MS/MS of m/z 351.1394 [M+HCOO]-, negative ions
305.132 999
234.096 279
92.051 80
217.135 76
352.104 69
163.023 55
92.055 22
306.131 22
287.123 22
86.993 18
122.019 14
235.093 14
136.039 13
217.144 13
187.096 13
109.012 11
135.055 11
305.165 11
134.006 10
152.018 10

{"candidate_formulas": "C15H27ClO2S (-2.7 ppm), C16H22N2O2S (+3.3 ppm), C10H22ClF3N4O (-7.3 ppm); 33 CHNOPSFCl formulas within 10 ppm", "formula": "C16H22N2O2S", "fragments": "305.132 C16H21N2O2S-; 234.096 C13H16NOS-; 92.051 C6H6N-", "smiles": "CC(Sc1ccccc1C(=O)NCCC1(C)CC1)C(N)=O", "instrument": "Bruker timsTOF Pro 2", "collision_energy": "20/40/60 eV combined", "ccs": "182.5"}
